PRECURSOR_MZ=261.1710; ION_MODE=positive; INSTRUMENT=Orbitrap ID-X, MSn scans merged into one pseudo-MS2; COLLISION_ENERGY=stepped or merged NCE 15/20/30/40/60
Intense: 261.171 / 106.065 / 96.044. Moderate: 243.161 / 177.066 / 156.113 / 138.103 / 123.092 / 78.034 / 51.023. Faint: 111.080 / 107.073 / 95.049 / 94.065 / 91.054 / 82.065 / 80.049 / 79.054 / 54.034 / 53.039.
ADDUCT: [M+H]+
FORMULA: C14H20N4O
FRAGMENTS: 138.103 C7H12N3+, 106.065 C7H8N+, 78.034 C5H4N+
SMILES: c1ccnc(C(C)n2cc(CC(O)C(C)C)nn2)c1
